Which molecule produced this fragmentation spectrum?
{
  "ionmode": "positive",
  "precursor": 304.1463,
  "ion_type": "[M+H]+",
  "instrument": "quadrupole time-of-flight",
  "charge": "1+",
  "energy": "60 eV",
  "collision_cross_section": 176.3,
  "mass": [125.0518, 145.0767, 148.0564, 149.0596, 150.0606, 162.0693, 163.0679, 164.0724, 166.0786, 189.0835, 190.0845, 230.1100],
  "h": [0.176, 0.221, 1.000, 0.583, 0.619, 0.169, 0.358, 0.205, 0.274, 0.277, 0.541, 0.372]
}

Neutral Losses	C3H6O2 (C3H6O2 (methyl acetate or propionic acid)) to 230.1100
Formula	C16H18FN3O2
Smiles	Cc1cc(C)n(-c2ccc(NC(=O)C3CCCO3)cc2F)n1
